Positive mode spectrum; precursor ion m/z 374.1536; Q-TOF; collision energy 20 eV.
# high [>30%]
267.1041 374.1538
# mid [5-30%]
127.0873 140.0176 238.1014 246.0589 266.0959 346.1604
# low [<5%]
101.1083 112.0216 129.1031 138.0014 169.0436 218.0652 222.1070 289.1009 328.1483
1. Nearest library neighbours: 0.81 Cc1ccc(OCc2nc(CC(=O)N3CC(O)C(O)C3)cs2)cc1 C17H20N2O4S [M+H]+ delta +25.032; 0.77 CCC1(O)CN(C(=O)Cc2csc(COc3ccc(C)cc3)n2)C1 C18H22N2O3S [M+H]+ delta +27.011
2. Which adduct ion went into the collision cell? [M+H]+
3. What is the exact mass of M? 373.1460
4. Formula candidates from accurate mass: C19H23N3O3S (+0.8 ppm), C27H19NO (-0.9 ppm), C11H27N5O5S2 (+2.6 ppm), C11H24FN5O6S (+8.6 ppm); 86 CHNOPSFCl formulas within 10 ppm
5. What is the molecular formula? C19H23N3O3S
6. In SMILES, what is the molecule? CCC1C(=O)NCCN1C(=O)Cc1csc(COc2ccc(C)cc2)n1
